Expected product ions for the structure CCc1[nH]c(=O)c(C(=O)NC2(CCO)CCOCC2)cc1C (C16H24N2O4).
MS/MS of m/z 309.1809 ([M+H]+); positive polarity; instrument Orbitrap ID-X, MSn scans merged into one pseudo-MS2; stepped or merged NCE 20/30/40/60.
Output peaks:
41.0386:7[C3H5+] 43.0179:17[C2H3O+] 53.0386:19[C4H5+] 65.0385:10[C5H5+] 79.0542:24[C6H7+] 81.0699:47[C6H9+] 91.0542:21[C7H7+] 93.0573:26[C6H7N+] 93.0698:6[C7H9+] 94.0651:9[C6H8N+] 108.0808:16[C7H10N+] 109.0648:13[C7H9O+] 163.0867:13[C9H11N2O+] 164.0707:100[C9H10NO2+] 181.0973:18[C9H13N2O2+] 182.0812:81
